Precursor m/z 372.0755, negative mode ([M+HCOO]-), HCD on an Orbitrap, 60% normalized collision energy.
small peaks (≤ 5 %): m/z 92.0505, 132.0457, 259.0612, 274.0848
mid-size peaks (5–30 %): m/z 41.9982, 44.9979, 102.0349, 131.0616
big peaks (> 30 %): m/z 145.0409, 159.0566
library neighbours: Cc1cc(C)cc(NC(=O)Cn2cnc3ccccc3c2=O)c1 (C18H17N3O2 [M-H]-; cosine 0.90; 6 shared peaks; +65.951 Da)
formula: C17H14ClN3O2
precursor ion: C18H15ClN3O4-
diagnostic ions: 41.9982 = cyanate
groups: amide; benzene ring; pyrimidine; aryl chloride
smiles: O=C(Cn1cnc2ccccc2c1=O)NCc1ccc(Cl)cc1
